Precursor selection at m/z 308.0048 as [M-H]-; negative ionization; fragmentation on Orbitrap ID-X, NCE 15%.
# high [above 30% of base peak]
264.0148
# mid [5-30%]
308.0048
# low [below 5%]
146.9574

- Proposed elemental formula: C13H11NO4S2
- Annotated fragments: 264.0148 C12H10NO2S2-
- Which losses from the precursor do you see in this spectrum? CO2 (carbon dioxide) to 264.0148
- Tentative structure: C(=O)(O)c1cc(S(=O)(=O)N2CCc3ccccc32)cs1
